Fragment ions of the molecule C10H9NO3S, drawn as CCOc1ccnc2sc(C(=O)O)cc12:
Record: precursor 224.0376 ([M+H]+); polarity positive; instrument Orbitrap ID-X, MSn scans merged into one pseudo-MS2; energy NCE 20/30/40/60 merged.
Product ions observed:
{"data": [[63.023, 23], [64.018, 7], [90.034, 19], [106.995, 8], [122.006, 4], [132.998, 3], [134.006, 24], [152.016, 28], [177.996, 60], [196.006, 100], [224.038, 8]]}
